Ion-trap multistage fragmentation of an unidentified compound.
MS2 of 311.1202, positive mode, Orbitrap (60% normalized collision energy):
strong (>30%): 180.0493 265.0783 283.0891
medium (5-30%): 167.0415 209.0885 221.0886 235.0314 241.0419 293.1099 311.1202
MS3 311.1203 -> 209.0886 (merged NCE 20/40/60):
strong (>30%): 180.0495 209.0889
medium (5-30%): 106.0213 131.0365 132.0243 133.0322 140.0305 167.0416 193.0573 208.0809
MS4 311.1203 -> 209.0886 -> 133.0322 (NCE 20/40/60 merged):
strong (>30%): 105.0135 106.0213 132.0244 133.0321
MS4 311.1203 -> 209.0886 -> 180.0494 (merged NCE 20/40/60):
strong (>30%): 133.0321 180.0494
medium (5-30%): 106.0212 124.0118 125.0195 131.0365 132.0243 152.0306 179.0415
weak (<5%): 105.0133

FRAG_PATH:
C15H17F2N2O3+ -(C4H6O3)-> C11H11F2N2+ -(C2H5)-> C9H6F2N2+
Determine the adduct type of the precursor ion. [M+H]+
Provide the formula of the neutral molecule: C15H16F2N2O3
Resolved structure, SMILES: n1(CC)cc(C(=O)O)c(=O)c2cc(F)c(NCCC)c(F)c21
